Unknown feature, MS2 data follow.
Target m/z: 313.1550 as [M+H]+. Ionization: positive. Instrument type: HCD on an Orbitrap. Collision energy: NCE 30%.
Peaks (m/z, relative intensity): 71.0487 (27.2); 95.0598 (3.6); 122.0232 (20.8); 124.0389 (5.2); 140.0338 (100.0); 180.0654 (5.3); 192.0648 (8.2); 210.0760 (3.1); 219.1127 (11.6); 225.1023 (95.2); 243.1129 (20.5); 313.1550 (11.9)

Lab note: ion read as [M+H]+, so M = 313.1550 - 1.0073 = 312.1477 Da.
Against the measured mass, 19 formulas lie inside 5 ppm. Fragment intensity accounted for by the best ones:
C10H22ClFN6O2 +0.1 ppm, 90%
C18H20N2O3 +1.1 ppm, 99%
C15H21FN2O4 -2.6 ppm, 62%
C13H21ClN6O +3.8 ppm, 99%
C12H21N6O2P +4.4 ppm, 64%
Equal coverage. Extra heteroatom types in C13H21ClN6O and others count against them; C18H20N2O3 stands (+1.1 ppm, RDBE 10).
Proposed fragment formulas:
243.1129 C14H15N2O2+, loss of C4H6O
225.1023 C14H13N2O+, loss of C4H8O2
192.0648 C10H10NO3+, loss of C8H11N
180.0654 C9H10NO3+, loss of C9H11N
124.0389 C6H6NO2+, loss of C12H15NO
122.0232 C6H4NO2+, loss of C12H17NO
71.0487 C4H7O+, loss of C14H14N2O2
Spectrum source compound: O=C(Nc1ccc(C)c(C)c1)c1cccnc1OC1CCOC1, C18H20N2O3.
